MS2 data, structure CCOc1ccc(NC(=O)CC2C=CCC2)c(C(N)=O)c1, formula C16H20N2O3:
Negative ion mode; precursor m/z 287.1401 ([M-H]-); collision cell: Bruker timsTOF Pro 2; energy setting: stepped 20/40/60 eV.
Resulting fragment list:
BEGIN PEAKS
[179.083,1000];
[287.140,557];
[150.044,510];
[132.034,403];
[133.041,343];
[269.130,308];
[258.101,225];
[161.073,184];
[240.090,154];
[107.038,139];
[241.099,102];
[117.046,93];
[177.030,87];
[134.025,77];
[173.036,74]
END PEAKS
